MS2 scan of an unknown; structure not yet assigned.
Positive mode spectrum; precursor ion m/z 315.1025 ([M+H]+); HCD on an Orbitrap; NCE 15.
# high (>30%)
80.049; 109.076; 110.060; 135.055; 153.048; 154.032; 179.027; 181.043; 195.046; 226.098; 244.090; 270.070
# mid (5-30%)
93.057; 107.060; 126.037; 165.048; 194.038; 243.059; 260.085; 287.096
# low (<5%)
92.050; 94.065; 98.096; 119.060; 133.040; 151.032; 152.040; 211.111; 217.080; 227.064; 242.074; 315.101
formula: C14H14N6OS
groups: amide; pyridine; thiophene
smiles: c1nnnn1-c1sc(C)c(C)c1C(=O)NCc1ccccn1
